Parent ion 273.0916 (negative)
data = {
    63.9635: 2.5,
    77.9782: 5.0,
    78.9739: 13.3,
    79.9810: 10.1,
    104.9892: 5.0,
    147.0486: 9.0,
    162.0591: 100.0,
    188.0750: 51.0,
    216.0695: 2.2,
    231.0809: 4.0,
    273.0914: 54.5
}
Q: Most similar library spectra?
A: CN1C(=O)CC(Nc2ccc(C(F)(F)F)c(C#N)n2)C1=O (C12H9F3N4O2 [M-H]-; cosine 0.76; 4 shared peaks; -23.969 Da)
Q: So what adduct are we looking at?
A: [M-H]-
Q: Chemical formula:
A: C11H18N2O4S
Q: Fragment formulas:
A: 188.0750 C8H14NO2S-; 162.0591 C6H12NO2S-; 78.9739 HNO2S-
Q: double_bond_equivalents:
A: 4
Q: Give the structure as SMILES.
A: CN1C(=O)CC(NS(=O)(=O)CC2CCCC2)C1=O
Q: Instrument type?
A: Bruker timsTOF Pro 2
Q: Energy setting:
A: 20/40/60 eV combined
Q: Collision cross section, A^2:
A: 162.9
